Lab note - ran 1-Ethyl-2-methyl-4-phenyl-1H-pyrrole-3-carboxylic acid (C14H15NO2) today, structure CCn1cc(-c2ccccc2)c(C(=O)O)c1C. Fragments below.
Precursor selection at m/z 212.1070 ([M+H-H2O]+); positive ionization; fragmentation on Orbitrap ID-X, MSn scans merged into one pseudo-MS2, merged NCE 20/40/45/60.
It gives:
# Dominant (> 30 %)
212.107 [C14H14NO+]
# Intermediate (5–30 %)
184.076 [C12H10NO+], 183.068 [C12H9NO+], 182.060 [C12H8NO+], 156.081 [C11H10N+], 154.065 [C11H8N+], 129.070, 128.062, 115.054, 102.046
# Minor (≤ 5 %)
155.073 [C11H9N+], 145.065
